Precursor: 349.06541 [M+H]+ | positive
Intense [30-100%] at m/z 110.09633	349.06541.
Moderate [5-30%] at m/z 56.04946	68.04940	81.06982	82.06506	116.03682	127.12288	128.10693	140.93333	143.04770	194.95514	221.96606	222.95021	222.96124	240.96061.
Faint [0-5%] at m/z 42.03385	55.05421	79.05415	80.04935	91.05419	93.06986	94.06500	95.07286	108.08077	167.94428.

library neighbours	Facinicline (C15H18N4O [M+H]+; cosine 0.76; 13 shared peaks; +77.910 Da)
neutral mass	348.0586
formula	C15H17BrN4O
fragments	222.95021 C8H4BrN2O+, 221.96606 C8H5BrN3+, 194.95514 C7H4BrN2+, 127.12288 C7H15N2+, 116.03682 C7H4N2+, 110.09633 C7H12N+, 82.06506 C5H8N+, 81.06982 C6H9+
class	Benzenoids > Benzene and substituted derivatives > Benzoic acids and derivatives
groups	amide; tertiary amine; benzene ring; piperidine; imidazole; aryl bromide
smiles	O=C(NC1CN2CCC1CC2)c1cc(Br)cc2[nH]cnc12
instrument	Orbitrap ID-X, MSn scans merged into one pseudo-MS2
collision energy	stepped or merged NCE 20/40/60
